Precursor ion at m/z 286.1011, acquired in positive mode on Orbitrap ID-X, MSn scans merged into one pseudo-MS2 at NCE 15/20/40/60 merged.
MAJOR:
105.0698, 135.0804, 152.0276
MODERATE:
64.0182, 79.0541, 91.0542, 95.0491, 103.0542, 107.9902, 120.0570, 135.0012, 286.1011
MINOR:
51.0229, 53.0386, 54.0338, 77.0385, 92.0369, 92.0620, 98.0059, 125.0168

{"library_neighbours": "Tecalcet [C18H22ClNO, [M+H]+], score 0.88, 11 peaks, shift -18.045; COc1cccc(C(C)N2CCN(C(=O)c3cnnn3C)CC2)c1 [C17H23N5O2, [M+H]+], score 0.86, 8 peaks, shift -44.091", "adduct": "[M+H]+", "formula": "C15H15N3OS", "fragments": "152.0276 C6H6N3S+, 135.0804 C9H11O+, 135.0012 C6H3N2S+, 105.0698 C8H9+, 103.0542 C8H7+, 95.0491 C6H7O+, 91.0542 C7H7+, 79.0541 C6H7+", "diagnostic_ions": "91.0542 = benzyl/tropylium; 77.0385 = phenyl", "smiles": "COc1ccc(C(C)Nc2ncnc3sccc23)cc1"}
